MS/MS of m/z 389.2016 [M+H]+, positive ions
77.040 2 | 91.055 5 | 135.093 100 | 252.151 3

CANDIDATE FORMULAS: C20H28N4O2S (+2.6 ppm), C12H32N6O4S2 (+4.3 ppm), C10H30ClN10O2P (-9.3 ppm); 86 CHNOPSFCl formulas within 10 ppm
FORMULA: C20H28N4O2S
RDBE: 9
NAME: N,N-diethyl-1-({4H,5H,6H,7H-pyrazolo[1,5-a]pyridin-2-yl}methyl)-2,3-dihydro-1H-indole-5-sulfonamide
SMILES: c1cc(S(=O)(=O)N(CC)CC)cc2c1N(Cc1cc3n(n1)CCCC3)CC2
INSTRUMENT: Bruker timsTOF Pro 2
COLLISION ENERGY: 60 eV
CCS: 202.5
